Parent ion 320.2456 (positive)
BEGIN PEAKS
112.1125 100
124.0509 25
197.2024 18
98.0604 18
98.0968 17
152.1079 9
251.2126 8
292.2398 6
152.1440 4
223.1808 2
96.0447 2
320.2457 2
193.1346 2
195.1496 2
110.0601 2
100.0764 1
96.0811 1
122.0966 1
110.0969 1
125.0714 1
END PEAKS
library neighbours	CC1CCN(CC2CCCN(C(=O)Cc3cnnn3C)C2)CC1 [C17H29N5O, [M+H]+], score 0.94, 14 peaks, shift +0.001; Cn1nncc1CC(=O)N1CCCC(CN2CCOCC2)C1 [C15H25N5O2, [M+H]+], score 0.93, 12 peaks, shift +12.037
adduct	[M+H]+
neutral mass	319.2372
formula	C17H29N5O
precursor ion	C17H30N5O+
smiles	Cn1nncc1CC(=O)N1CCCC(CN2CCCCCC2)C1
instrument	Bruker timsTOF Pro 2
collision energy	40 eV
